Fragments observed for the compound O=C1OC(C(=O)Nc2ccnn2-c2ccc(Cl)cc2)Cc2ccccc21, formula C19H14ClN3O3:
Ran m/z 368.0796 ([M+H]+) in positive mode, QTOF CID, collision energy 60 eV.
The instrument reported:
- >30%: 91.0546 [C7H7+], 103.0546 [C8H7+], 119.0517 [C8H7O+], 128.0503 [C9H6N+], 131.0498 [C9H7O+], 132.0688, 133.0292 [C8H5O2+], 153.0224
Ion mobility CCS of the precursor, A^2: 183.3
